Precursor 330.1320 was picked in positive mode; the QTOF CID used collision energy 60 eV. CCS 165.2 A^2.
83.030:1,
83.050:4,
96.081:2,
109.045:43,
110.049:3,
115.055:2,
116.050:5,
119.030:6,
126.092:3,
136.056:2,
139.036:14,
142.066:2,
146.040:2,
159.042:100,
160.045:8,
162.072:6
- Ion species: [M+H]+
- Assigned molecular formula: C16H18F3NO3
- Product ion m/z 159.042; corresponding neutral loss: C8H13NO3
- Detected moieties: amide; benzene ring; morpholine; trifluoromethyl
- Give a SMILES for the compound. O=C(Cc1ccccc1C(F)(F)F)N1CCOCC12CCOC2
